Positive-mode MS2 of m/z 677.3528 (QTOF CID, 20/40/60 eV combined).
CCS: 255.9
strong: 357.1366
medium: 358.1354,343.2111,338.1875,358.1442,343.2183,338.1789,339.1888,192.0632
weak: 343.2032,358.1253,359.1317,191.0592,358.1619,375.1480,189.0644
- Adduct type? [2M+H]+
- Top-ranked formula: C19H22N4O2
- Elucidated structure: COc1ccc(CNCc2c(C)n(C)n(-c3ccccc3)c2=O)cn1
